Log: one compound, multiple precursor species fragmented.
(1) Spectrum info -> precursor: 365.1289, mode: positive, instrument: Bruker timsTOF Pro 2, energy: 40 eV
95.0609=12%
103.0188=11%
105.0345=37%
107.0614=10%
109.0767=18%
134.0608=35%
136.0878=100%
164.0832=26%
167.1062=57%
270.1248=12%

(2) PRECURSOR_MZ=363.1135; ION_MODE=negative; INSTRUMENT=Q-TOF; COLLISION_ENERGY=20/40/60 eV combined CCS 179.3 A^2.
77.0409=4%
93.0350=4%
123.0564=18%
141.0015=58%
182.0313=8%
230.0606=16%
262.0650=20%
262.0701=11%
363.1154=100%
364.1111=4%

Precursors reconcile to 364.1216 from 365.1289 as [M+H]+, 364.1208 from 363.1135 as [M-H]-.
Question: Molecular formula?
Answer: C16H20N4O4S
Question: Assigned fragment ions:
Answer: from the [M+H]+ precursor, 164.0832 C8H10N3O+, 136.0878 C7H10N3+, 134.0608 C8H8NO+, 109.0767 C6H9N2+, 105.0345 C7H5O+
Question: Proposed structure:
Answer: CNC(=O)c1ccc(S(=O)(=O)N2CCOC(c3cnn(C)c3)C2)cc1
